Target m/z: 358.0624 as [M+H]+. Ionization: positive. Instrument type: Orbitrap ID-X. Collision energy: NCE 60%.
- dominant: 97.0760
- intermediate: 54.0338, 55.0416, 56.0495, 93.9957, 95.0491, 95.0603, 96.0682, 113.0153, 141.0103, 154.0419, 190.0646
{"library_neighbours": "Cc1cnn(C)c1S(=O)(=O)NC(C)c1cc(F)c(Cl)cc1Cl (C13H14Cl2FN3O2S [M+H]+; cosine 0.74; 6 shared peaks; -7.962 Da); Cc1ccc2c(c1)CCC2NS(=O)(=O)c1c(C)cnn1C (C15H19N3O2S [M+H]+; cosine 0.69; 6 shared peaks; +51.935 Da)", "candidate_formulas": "C14H16ClN3O4S (+0.3 ppm), C12H18ClFNO6P (+1.9 ppm), C9H17Cl2N7O2S (+2.7 ppm); 67 CHNOPSFCl formulas within 5 ppm", "formula": "C14H16ClN3O4S", "groups": "carboxylic acid, sulfonamide, benzene ring, pyrazole, aryl chloride", "smiles": "O=S(=O)(c1c(C)cnn1C)N(C)C(C(=O)O)c1ccccc1Cl"}
